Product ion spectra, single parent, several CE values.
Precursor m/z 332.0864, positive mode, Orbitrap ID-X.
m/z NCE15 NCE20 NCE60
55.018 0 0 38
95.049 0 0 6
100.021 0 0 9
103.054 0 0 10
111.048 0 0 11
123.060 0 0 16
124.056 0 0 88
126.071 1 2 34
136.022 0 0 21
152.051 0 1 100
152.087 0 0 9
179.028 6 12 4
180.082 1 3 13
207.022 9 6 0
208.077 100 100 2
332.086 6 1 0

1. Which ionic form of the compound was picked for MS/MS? [M+H]+
2. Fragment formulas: 180.082 C10H11FNO+, 179.028 C8H7N2OS+, 152.051 C8H7FNO+, 126.071 C7H9FN+, 124.056 C7H7FN+, 55.018 C3H3O+
3. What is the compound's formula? C16H14FN3O2S
4. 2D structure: CN(C(=O)CCc1nc(-c2cccs2)no1)c1ccccc1F
